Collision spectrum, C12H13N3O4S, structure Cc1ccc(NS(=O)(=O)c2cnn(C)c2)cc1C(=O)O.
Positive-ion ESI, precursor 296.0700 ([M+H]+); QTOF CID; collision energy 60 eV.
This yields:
77.0389 <100%>[C6H5+] 78.0344 <19%> 79.0538 <10%>[C6H7+] 81.0451 <38%>[C4H5N2+] 82.0529 <32%>[C4H6N2+] 83.0602 <3%>[C4H7N2+] 93.0578 <3%>[C6H7N+] 94.0657 <4%>[C6H8N+] 97.0408 <3%> 102.0341 <6%>[C7H4N+] 104.0498 <94%>[C7H6N+] 105.0572 <40%>[C7H7N+] 106.0655 <32%>[C7H8N+] 129.0119 <19%>[C4H5N2OS+] 145.0068 <6%>[C4H5N2O2S+] 150.0566 <4%>[C8H8NO2+]
